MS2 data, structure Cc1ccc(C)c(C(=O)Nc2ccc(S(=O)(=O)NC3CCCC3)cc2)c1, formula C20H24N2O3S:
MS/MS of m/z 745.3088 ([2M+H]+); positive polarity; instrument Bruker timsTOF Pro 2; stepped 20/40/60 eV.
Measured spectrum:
small peaks at m/z 199.019,226.124.
mid-size peaks at m/z 288.069.
big peaks at m/z 133.065,373.158.
Collision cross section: 275.7
